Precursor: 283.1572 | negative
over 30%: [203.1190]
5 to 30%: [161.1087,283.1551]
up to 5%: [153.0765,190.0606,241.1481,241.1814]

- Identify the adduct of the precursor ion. [M-H]-
- Monoisotopic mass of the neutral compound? 284.1637
- Which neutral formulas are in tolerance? C16H20N4O (+2.7 ppm), C16H28S2 (+4.3 ppm), C8H24N6O3S (+5.0 ppm); 16 CHNOPSFCl formulas within 10 ppm
- Suggest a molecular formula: C16H20N4O
- Annotate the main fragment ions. 241.1481 C14H17N4-; 203.1190 C12H15N2O-; 161.1087 C10H13N2-
- Any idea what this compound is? 1-{3-methyl-5-[(1H-pyrazol-3-yl)methyl]-2,3,4,5-tetrahydro-1H-1,5-benzodiazepin-1-yl}ethan-1-one
- Top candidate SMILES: CC(=O)N1CC(C)CN(Cc2cc[nH]n2)c2ccccc21
- Instrument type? Bruker timsTOF Pro 2
- Which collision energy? 20 eV
- CCS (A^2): 170.9
